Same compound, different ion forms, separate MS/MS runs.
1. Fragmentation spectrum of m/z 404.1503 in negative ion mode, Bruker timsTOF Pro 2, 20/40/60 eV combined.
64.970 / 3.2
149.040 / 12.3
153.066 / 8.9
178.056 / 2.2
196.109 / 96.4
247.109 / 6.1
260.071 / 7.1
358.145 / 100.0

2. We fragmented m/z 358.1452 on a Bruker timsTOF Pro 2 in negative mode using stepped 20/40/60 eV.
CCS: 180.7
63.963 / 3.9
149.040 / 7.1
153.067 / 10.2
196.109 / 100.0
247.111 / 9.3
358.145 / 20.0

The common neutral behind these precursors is 359.1521 from 404.1503 as [M+HCOO]-; 359.1525 from 358.1452 as [M-H]-.
formula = C15H25N3O5S
fragments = from the [M+HCOO]- precursor, 358.145 C15H24N3O5S-; 260.071 C9H14N3O4S-; 196.109 C9H14N3O2-; 153.066 C7H9N2O2-; 64.970 HO2S-
smiles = O=C(NC1CC1)C(=O)N1CCN(S(=O)(=O)CC2CCCCO2)CC1
name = N-cyclopropyl-2-{4-[(oxan-2-yl)methanesulfonyl]piperazin-1-yl}-2-oxoacetamide
